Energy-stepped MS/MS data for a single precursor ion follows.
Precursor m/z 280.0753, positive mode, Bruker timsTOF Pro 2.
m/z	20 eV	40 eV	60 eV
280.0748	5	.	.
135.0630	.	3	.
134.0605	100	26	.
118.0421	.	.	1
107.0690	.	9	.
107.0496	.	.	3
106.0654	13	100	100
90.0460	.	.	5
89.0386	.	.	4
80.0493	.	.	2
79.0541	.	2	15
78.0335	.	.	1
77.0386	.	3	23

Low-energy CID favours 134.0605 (C8H8NO+), whereas high-energy CID favours 106.0654 (C7H8N+).
What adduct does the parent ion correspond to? [M+H]+. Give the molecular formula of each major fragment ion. 134.0605 C8H8NO+, 106.0654 C7H8N+, 79.0541 C6H7+, 77.0386 C6H5+. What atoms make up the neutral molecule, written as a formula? C12H13N3O3S. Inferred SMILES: CS(=O)(=O)c1nccn1Cc1ccc(C(N)=O)cc1. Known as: 4-[(2-methanesulfonyl-1H-imidazol-1-yl)methyl]benzamide.
